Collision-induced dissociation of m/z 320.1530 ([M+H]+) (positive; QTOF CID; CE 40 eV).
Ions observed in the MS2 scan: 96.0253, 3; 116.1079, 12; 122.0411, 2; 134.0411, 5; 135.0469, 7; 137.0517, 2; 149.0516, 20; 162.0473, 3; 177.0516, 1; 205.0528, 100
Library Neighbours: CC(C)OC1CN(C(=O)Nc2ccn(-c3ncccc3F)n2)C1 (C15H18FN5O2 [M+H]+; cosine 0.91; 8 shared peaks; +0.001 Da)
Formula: C15H18FN5O2
Smiles: CCC1COCCN1C(=O)Nc1ccn(-c2ncccc2F)n1
